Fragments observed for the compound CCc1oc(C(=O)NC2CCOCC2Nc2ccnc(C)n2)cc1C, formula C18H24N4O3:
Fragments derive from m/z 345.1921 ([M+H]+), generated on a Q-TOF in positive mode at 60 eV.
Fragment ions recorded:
strong (>30%): 137.0602
medium (5-30%): 79.0547 81.0706 93.0452 95.0611 109.0762 110.0719 122.0721 136.0877 162.1032 164.0823
weak (<5%): 77.0392 81.0452 83.0492 94.0526 94.0653 122.0367 134.0721 174.1036
Ion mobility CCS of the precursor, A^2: 190.9
